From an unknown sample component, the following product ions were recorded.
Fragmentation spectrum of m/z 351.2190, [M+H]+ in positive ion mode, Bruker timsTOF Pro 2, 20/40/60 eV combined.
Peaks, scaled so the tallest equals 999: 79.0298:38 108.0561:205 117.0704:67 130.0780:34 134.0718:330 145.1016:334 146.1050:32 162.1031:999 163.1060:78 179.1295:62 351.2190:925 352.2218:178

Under [M+H]+, neutral M equals 351.2190 - 1.0073 = 350.2117 Da.
Accurate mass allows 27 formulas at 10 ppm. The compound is C21H26N4O (+3.0 ppm, 11 rings plus double bonds).
Identify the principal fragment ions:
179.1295 C9H15N4+, loss of C12H12O
162.1031 C9H12N3+, loss of C12H15NO
145.1016 C11H13+, loss of C10H14N4O
134.0718 C7H8N3+, loss of C14H19NO
130.0780 C10H10+, loss of C11H17N4O
117.0704 C9H9+, loss of C12H18N4O
108.0561 C5H6N3+, loss of C16H21NO
79.0298 C4H3N2+, loss of C17H24N2O
Likely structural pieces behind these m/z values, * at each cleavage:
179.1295 *NC1CCCN(c2ncccn2)C1
162.1031 *C1CCCN(c2ncccn2)C1
145.1016 *Cc1ccc2c(c1)CCCC2
130.0780 *c1ccc2c(c1)CCCC2
The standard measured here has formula C21H26N4O and structure O=C(Cc1ccc2c(c1)CCCC2)NC1CCCN(c2ncccn2)C1.
